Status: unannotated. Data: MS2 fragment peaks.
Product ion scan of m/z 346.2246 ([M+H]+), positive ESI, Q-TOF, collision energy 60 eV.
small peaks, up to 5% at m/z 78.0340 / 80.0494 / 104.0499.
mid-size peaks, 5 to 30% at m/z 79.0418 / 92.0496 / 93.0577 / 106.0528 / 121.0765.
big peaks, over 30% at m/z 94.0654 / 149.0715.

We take [M+H]+, so the intact neutral weighs 346.2246 - 1.0073 = 345.2173 Da.
The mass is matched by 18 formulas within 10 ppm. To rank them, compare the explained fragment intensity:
C18H27N5O2 +2.5 ppm, 100%
C13H25F2N9 -8.0 ppm, 100%
C16H26F3N5 +9.5 ppm, 100%
C13H28ClN9 +4.9 ppm, 98%
C15H31ClF3N3 +4.2 ppm, 52%
Fragment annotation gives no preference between C18H27N5O2 and C13H25F2N9; C18H27N5O2 is the formula (+2.5 ppm, RDBE 8).
MS2 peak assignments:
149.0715 C8H9N2O+, loss of C10H19N3O
121.0765 C7H9N2+, loss of C11H19N3O2
106.0528 C6H6N2+, loss of C12H22N3O2
104.0499 C7H6N+, loss of C11H22N4O2
94.0654 C6H8N+, loss of C12H20N4O2
93.0577 C6H7N+, loss of C12H21N4O2
92.0496 C6H6N+, loss of C12H22N4O2
80.0494 C5H6N+, loss of C13H22N4O2
79.0418 C5H5N+, loss of C13H23N4O2
Each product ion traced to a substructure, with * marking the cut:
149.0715 *C(=O)c1ccc(N(C)C)nc1
121.0765 *c1ccc(N(C)C)nc1
79.0418 *c1ccc(*)nc1
It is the C18H27N5O2 compound drawn as n1cc(C(=O)N2CCC(N3CCCC3C(N)=O)CC2)ccc1N(C)C.
